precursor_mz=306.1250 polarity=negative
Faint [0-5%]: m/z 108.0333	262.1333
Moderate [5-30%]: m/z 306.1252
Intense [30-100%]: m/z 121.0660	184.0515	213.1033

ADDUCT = [M-H]-
FORMULA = C18H17N3O2
FRAGMENTS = 213.1033 C13H13N2O-; 184.0515 C10H6N3O-; 121.0660 C8H9O-
SMILES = Cc1cccc(Oc2ncccc2NC(=O)c2ccc[nH]2)c1C
NAME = N-[2-(2,3-dimethylphenoxy)pyridin-3-yl]-1H-pyrrole-2-carboxamide
INSTRUMENT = Bruker timsTOF Pro 2
COLLISION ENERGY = 20 eV
CCS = 176.0
